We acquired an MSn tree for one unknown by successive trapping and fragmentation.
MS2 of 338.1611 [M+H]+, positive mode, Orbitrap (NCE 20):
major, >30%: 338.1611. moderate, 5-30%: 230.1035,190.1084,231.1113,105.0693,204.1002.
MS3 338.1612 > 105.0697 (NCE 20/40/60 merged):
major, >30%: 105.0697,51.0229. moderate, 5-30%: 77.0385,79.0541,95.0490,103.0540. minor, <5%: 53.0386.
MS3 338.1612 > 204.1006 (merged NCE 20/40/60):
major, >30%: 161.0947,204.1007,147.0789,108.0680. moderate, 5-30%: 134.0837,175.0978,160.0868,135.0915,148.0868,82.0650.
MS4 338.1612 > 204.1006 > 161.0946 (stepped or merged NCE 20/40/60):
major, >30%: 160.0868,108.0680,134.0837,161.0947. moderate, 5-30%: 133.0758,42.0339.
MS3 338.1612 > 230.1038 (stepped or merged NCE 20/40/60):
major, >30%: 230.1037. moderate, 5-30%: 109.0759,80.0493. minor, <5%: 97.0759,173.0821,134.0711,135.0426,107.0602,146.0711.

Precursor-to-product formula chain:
C18H20N5O2+ -(C10H11N5O2)-> C8H9+
C18H20N5O2+ -(C7H8O)-> C11H12N5O+
Formula: C18H19N5O2
Smiles: Cc1cc(C)n(-c2cc(NC(=O)COc3ccccc3C)ncn2)n1
